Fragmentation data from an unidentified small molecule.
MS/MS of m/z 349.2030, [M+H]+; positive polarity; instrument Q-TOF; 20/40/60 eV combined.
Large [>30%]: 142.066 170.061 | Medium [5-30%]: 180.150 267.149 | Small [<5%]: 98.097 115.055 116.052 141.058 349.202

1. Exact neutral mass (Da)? 348.1950
2. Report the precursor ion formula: C21H25N4O+
3. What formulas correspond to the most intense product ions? 267.149 C17H19N2O+; 170.061 C11H8NO+; 142.066 C10H8N+
4. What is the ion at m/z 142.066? C10H8N+
5. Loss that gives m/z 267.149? C4H6N2
6. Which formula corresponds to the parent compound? C21H24N4O
7. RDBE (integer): 12
8. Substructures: amide, benzene ring, pyridine, piperidine, pyrazole
9. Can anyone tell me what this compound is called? 1-{2-[(4-methyl-1H-pyrazol-1-yl)methyl]piperidin-1-yl}-2-(quinolin-8-yl)ethan-1-one
10. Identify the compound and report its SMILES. Cc1cnn(CC2CCCCN2C(=O)Cc2cccc3cccnc23)c1
